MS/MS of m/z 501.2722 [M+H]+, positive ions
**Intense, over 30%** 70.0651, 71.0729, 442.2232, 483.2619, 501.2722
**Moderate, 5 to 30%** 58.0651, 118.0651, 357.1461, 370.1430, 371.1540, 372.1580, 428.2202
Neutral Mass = 500.2648
Candidate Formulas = C27H32N8O2 (+0.2 ppm), C24H41N2O7P (-0.4 ppm), C24H41FN4O2S2 (-1.1 ppm), C24H33FN8O3 (-2.1 ppm), C20H37FN10S2 (+4.2 ppm); 92 CHNOPSFCl formulas within 5 ppm
Formula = C27H32N8O2
Fragments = 483.2619 C27H31N8O+; 372.1580 C20H18N7O+; 71.0729 C4H9N+; 70.0651 C4H8N+; 58.0651 C3H8N+
Class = Piperazines
Groups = alcohol, tertiary amine, aniline nitrogen, benzene ring, pyridine, piperazine, pyrazole
Smiles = c1(C(C)(C)O)cccc(-n2c3nc(Nc4ccc(N5CCN(C)CC5)cc4)ncc3c(=O)n2CC=C)n1
Instrument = Orbitrap ID-X, MSn scans merged into one pseudo-MS2
Collision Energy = NCE 20/40/45/60 merged
